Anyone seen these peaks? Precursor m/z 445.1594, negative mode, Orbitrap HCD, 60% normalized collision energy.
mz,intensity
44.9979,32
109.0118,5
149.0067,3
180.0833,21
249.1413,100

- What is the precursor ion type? [M+HCOO]-
- What's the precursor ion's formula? C23H26FN2O4S-
- What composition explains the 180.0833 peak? C10H11FNO-
- Precursor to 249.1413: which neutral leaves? C9H8O3S
- Formula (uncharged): C22H25FN2O2S
- Name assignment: N-[(3-FLUOROPHENYL)METHYL]-3-METHYL-1-[2-(PHENYLSULFANYL)ACETYL]PIPERIDINE-3-CARBOXAMIDE
- Any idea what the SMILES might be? CC1(C(=O)NCc2cccc(F)c2)CCCN(C(=O)CSc2ccccc2)C1
